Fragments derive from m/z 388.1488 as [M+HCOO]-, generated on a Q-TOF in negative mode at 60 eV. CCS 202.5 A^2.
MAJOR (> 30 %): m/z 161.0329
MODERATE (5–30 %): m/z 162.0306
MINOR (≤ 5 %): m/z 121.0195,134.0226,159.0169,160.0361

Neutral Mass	343.1508
Formula	C16H20F3N3O2
Fragments	161.0329 C6H4F3N2-
Rdbe	7
Smiles	NC(=O)C1CCOC1C1CCN(c2ccnc(C(F)(F)F)c2)CC1
